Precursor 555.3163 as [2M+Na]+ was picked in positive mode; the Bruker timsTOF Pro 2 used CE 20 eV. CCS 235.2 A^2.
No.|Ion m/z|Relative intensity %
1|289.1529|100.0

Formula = C14H22N2O3
